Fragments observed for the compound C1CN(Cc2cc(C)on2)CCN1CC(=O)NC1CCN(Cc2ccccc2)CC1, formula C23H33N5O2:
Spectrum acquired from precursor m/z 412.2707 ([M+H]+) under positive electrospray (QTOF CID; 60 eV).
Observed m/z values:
LOW (<5%): 68.050, 70.065, 95.061, 96.069, 109.077, 110.059, 151.088, 179.103, 194.129
MID (5-30%): 82.065, 83.061, 97.076, 172.112
HIGH (>30%): 91.055, 98.084, 111.092
